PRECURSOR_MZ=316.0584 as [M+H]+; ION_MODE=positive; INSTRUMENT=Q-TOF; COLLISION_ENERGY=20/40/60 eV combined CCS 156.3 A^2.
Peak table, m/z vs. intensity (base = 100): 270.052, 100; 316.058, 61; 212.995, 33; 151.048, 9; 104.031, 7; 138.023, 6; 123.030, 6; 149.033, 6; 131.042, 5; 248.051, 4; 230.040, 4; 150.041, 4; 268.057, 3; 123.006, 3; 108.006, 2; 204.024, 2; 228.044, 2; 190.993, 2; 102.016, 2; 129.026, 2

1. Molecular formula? C9H12F3N3O4S
2. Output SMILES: Cn1ncc(C(F)(F)F)c1S(=O)(=O)N(C)C(C)C(=O)O
